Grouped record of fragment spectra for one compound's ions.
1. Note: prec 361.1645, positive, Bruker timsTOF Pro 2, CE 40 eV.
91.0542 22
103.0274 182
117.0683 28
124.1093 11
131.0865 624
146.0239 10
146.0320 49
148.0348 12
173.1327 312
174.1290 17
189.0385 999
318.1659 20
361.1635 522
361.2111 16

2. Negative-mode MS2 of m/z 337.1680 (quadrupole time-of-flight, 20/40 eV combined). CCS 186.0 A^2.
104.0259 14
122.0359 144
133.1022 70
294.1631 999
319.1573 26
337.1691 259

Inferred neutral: 338.1753 from 361.1645 as [M+Na]+, 338.1753 from 337.1680 as [M-H]-
Chemical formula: C19H22N4O2. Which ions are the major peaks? from the [M+Na]+ precursor, 189.0385 C6H6N4NaO2+, 173.1327 C13H17+, 146.0320 C5H5N3NaO+, 131.0865 C10H11+, 103.0274 C4H4N2Na+. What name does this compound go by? N2-[(1R)-7-(propan-2-yl)-1,2,3,4-tetrahydronaphthalen-1-yl]pyrazine-2,3-dicarboxamide. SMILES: CC(C)c1ccc2c(c1)C(NC(=O)c1nccnc1C(N)=O)CCC2.
